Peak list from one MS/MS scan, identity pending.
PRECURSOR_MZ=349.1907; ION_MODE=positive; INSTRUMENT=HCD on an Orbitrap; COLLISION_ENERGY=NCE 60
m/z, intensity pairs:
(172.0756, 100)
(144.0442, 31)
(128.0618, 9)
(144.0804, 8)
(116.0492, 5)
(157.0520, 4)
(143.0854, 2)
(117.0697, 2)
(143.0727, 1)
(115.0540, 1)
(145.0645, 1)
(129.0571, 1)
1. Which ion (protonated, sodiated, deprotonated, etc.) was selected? [M+H]+
2. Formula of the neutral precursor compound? C22H24N2O2
3. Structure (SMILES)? CCn1cc(C(=O)NCC2(C(O)c3ccccc3)CC2)c2ccccc21
